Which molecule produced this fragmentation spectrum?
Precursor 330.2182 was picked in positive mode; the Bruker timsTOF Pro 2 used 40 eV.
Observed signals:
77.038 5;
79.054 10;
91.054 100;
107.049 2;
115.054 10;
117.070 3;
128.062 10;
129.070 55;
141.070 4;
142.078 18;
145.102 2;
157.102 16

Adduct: [M+H]+
Neutral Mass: 329.2103
Precursor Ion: C19H28N3O2+
Fragments: 157.102 C12H13+; 142.078 C11H10+; 129.070 C10H9+; 128.062 C10H8+; 91.054 C7H7+
Diagnostic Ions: 91.054 = benzyl/tropylium; 77.038 = phenyl
Formula: C19H27N3O2
Rdbe: 8
Groups: alcohol; secondary amine; benzene ring
Smiles: CC(C)(C)c1nc(CNC(c2ccccc2)C2(CO)CCC2)no1
